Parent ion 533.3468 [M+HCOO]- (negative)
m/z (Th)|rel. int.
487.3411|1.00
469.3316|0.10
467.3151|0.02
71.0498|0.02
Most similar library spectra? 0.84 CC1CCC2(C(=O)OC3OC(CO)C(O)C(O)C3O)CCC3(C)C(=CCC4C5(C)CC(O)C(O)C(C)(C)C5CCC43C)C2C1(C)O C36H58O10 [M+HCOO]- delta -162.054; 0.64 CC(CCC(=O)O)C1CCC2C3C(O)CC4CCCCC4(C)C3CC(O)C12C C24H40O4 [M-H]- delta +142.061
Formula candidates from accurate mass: C23H45FN6O4 (-0.1 ppm), C18H46ClFN10O2 (+1.7 ppm), C28H47F3O3 (+1.8 ppm), C30H48O5 (-3.2 ppm), C26H44F4N4 (-3.3 ppm); 26 CHNOPSFCl formulas within 5 ppm
What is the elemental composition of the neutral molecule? C30H48O5
What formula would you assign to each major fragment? 487.3411 C30H47O5-; 469.3316 C30H45O4-
From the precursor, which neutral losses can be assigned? CH2O2 (formic acid from the adduct) to 487.3411
What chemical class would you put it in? Prenol lipids / Triterpenoids
Molecular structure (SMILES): CC1CCC2(C(=O)O)CCC3(C)C(=CCC4C5(C)CC(O)C(O)C(C)(C)C5CCC43C)C2C1(C)O
Name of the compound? Tormentic acid
Producer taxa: Eriobotrya japonica, Musanga cecropioides, Perilla frutescens, among others
Which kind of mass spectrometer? Orbitrap ID-X
CE: merged NCE 15/20/60
